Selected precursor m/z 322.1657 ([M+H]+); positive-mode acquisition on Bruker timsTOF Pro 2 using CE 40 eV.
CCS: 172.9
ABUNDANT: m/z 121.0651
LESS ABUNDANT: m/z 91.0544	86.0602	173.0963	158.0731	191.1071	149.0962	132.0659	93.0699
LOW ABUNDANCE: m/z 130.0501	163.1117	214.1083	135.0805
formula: C17H23NO5
smiles: COc1ccccc1CC(C)CC(=O)N1CCOC(C(=O)O)C1
